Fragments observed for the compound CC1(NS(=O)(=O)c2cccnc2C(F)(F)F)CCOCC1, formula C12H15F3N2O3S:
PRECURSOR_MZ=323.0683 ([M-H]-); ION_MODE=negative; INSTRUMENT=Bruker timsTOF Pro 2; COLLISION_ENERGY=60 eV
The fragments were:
big peaks: 146.0227
mid-size peaks: 63.9630; 68.9958; 161.0327
small peaks: 68.9986; 92.9956; 131.0622; 142.0095; 143.0620; 160.0382; 162.0158; 162.0190; 199.0476
